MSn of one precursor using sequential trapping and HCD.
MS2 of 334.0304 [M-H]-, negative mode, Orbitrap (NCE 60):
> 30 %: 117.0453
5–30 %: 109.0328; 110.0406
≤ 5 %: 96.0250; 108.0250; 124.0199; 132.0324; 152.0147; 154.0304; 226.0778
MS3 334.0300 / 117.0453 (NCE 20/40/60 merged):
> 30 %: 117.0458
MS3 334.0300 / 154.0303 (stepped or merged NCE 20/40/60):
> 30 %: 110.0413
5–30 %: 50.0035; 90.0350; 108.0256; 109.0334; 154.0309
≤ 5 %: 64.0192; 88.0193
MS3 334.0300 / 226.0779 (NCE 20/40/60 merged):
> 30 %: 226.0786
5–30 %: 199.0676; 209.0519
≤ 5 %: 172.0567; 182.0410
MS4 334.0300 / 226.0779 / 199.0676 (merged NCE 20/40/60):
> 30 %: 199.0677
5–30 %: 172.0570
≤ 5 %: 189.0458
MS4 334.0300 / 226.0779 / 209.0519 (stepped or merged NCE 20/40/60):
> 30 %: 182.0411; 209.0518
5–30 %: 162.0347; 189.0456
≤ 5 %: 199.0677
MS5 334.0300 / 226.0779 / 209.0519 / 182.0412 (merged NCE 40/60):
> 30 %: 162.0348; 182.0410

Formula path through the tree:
C14H9FN3O4S-, minus C7H4FNO4S gives C7H5N2-
formula	C14H10FN3O4S
smiles	O=C(O)c1cc(F)ccc1NS(=O)(=O)c1c[nH]c2ncccc12
